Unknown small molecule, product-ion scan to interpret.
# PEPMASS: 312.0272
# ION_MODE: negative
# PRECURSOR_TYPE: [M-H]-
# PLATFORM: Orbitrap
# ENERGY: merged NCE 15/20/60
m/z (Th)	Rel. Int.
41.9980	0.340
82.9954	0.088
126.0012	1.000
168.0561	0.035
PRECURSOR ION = C15H10N3OS2-
FRAGMENTS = 126.0012 C5H4NOS-; 41.9980 CNO-
DIAGNOSTIC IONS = 41.9980 = cyanate
FORMULA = C15H11N3OS2
GROUPS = amide, aniline nitrogen, benzene ring, pyridine, thiophene
SMILES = c1csc(C(=O)NC(=S)Nc2cccc3ncccc23)c1
